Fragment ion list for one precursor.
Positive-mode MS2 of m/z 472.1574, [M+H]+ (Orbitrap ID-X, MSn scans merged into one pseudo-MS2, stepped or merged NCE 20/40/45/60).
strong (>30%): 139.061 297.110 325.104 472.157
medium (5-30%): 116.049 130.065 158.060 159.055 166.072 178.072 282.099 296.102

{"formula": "C20H21N7O7", "smiles": "Nc1nc(=O)c2c([nH]1)NCC1CN(c3ccc(C(=O)NC(CCC(=O)O)C(=O)O)cc3)C(=O)N21"}
